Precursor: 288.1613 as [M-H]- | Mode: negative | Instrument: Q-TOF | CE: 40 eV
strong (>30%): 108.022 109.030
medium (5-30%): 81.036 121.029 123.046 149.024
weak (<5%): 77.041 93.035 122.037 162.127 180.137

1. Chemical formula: C17H23NO3
2. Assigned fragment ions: 149.024 C8H5O3-, 109.030 C6H5O2-, 108.022 C6H4O2-
3. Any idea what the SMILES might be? CC(NC(=O)COc1ccccc1O)C1CC2CCC1C2
